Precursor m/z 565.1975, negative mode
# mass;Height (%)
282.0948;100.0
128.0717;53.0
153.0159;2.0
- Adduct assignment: [2M-H]-
- Which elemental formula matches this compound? C14H15F2NO3
- Annotate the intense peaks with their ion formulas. 282.0948 C14H14F2NO3-; 128.0717 C6H10NO2-
- Can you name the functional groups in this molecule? carboxylic acid; amide; benzene ring; aryl fluoride
- Any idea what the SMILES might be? O=C(Cc1ccc(F)c(F)c1)NC1CCCC1C(=O)O
- MS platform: Bruker timsTOF Pro 2
- Which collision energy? 40 eV
- Collision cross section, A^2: 226.9
